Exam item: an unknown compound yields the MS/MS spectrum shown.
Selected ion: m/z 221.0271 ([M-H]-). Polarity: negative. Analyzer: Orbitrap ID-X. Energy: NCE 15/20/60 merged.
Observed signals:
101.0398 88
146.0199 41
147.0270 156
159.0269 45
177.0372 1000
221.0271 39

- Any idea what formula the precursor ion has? C11H9O3S-
- Major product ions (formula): 177.0372 C10H9OS-; 159.0269 C10H7S-; 147.0270 C9H7S-; 146.0199 C9H6S-
- Give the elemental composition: C11H10O3S
- Predicted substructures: carboxylic acid, methoxy, benzene ring, thiophene
- Elucidated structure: OC(=O)c1sc2ccccc2c1COC
- Identify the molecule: 3-(methoxymethyl)-1-benzothiophene-2-carboxylic acid
